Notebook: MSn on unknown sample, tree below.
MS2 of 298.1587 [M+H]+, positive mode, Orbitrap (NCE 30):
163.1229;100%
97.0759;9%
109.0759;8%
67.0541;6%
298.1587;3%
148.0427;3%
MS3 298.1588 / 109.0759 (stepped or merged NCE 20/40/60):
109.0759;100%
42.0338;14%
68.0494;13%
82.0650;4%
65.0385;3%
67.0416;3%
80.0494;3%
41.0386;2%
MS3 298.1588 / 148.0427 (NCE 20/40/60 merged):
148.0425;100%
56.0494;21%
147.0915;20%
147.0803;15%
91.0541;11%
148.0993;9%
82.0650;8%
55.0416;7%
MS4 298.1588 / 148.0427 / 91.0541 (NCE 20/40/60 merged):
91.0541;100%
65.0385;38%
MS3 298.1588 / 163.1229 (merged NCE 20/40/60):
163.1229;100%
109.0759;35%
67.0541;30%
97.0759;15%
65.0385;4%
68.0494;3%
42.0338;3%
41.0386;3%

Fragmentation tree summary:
C14H24N3O2S+, minus C8H15NO2S gives C6H9N2+
C14H24N3O2S+, minus C9H14N2 gives C5H10NO2S+
C14H24N3O2S+, minus C4H9NO2S gives C10H15N2+
- Molecular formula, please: C14H23N3O2S
- SMILES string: Cn1cc(CN2CCS(=O)(=O)CC2)c(C2CCCC2)n1
